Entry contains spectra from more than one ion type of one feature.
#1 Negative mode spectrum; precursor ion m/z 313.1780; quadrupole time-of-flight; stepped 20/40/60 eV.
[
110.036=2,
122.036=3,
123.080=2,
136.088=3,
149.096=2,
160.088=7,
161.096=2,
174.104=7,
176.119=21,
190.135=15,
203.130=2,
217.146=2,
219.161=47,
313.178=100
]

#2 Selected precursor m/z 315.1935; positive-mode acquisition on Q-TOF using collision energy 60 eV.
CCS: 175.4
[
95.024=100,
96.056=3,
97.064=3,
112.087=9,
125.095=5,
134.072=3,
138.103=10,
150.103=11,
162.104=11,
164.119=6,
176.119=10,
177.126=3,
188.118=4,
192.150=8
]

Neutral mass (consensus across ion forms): 314.1853 from 313.1780 as [M-H]-; 314.1862 from 315.1935 as [M+H]+
{"formula": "C16H22N6O", "fragments": "from the [M-H]- precursor, 219.161 C12H19N4-, 190.135 C11H16N3-, 176.119 C10H14N3-, 174.104 C10H12N3-, 160.088 C9H10N3-", "name": "5-[(3R,4R)-4-cyclopropyl-1-(1H-pyrazole-3-carbonyl)pyrrolidin-3-yl]-3-(propan-2-yl)-1H-1,2,4-triazole", "smiles": "CC(C)c1n[nH]c(C2CN(C(=O)c3cc[nH]n3)CC2C2CC2)n1"}
